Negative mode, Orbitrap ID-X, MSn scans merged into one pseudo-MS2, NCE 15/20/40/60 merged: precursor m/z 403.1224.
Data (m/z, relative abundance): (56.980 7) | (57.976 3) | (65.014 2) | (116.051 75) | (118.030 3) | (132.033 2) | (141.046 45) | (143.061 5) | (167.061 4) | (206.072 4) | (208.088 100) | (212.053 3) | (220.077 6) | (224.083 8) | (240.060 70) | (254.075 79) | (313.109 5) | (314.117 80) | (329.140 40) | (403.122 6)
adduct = [M-H]-
neutral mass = 404.1307
formula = C22H20N4O2S
groups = amide; methoxy; thioether; benzene ring; pyrazole; pyrimidine
smiles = COc1ccc(NC(=O)CSc2cc(C)nc3c(-c4ccccc4)cnn23)cc1
